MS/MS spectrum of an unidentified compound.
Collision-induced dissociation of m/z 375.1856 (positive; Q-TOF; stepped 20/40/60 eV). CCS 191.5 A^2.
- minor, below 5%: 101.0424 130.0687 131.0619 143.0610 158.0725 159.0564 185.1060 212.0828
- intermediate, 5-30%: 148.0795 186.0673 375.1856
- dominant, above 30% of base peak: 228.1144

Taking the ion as [M+H]+, the neutral mass is 375.1856 - 1.0073 = 374.1783 Da.
Filtering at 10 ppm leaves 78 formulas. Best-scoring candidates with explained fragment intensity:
C19H23F5N2 +0.5 ppm, 95%
C11H28ClFN8OS +1.0 ppm, 96%
C16H27FN4O3S -1.2 ppm, 96%
C19H26N4O2S +1.8 ppm, 100%
C17H31N2O3PS -2.6 ppm, 96%
best_formula=C19H26N4O2S ppm_error=+1.8 rdbe=9
Given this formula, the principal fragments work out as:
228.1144 C13H14N3O+, loss of C6H13NOS
212.0828 C12H10N3O+, loss of C7H17NOS
186.0673 C10H8N3O+, loss of C9H19NOS
148.0795 C6H14NOS+, loss of C13H13N3O
143.0610 C9H7N2+, loss of C10H20N2O2S
101.0424 C5H9S+, loss of C14H18N4O2
Proposed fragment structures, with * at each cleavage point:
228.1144 *C(=O)Nc1cnn(-c2ccccc2)c1C(C)C
186.0673 *C(=O)Nc1cnn(-c2ccccc2)c1*
148.0795 *N1CCS(=O)CC(C)C1
143.0610 *c1cnn(-c2ccccc2)c1*
Verdict: CC1CN(C(=O)Nc2cnn(-c3ccccc3)c2C(C)C)CCS(=O)C1 (formula C19H26N4O2S).
